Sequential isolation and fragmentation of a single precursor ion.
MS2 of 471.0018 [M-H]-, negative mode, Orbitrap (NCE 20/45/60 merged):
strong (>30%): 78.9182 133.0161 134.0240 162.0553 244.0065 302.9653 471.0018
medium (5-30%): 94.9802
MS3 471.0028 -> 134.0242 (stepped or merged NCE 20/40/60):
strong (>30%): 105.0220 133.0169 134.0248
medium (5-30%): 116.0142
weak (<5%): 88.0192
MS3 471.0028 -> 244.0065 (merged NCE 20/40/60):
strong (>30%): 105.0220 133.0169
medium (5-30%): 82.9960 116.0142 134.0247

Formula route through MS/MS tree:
C21H16BrN2O4S- -(C9H10BrNO)-> C12H6NO3S-
formula	C21H17BrN2O4S
smiles	O=C(NN=Cc1ccc(OC(=O)c2cccs2)c(OCC)c1)c1ccc(Br)cc1
